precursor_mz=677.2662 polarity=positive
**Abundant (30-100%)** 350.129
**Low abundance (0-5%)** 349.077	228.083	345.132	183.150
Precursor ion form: [2M+Na]+. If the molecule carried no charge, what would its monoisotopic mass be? 327.1383. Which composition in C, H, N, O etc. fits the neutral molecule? C18H18FN3O2. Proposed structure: O=C(NCc1cccc(NC(=O)c2cccc(F)c2)c1)NC1CC1. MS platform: Bruker timsTOF Pro 2. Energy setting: 40 eV. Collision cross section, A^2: 252.0.
